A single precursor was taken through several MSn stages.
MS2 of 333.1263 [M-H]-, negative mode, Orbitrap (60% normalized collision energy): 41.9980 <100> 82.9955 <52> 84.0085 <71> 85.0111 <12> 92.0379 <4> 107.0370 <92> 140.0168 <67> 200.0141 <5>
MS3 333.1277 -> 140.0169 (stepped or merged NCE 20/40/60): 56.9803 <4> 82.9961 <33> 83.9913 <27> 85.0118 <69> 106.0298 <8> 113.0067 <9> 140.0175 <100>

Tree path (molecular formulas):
C17H21N2O3S- -(C11H15NO2)-> C6H6NOS-
Formula: C17H22N2O3S
Smiles: CCCCOc1ccc(NC(=O)NCC(O)c2cccs2)cc1
